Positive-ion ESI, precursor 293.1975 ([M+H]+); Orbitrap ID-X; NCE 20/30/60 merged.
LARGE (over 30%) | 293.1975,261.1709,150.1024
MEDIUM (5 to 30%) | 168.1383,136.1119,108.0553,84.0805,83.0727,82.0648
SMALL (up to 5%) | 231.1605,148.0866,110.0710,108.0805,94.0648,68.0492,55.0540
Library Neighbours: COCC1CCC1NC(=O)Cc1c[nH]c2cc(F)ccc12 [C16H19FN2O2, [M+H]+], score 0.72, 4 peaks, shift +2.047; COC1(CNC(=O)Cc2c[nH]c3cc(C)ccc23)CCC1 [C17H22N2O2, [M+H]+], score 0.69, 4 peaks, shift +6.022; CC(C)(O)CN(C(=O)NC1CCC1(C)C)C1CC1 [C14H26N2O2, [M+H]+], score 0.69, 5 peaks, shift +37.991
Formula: C15H24N4O2
Precursor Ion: C15H25N4O2+
Smiles: COC1CCCN(C2CCCN(c3cnn(C)c3)C2=O)C1
Name: 3-methoxy-1'-(1-methyl-1H-pyrazol-4-yl)-[1,3'-bipiperidin]-2'-one
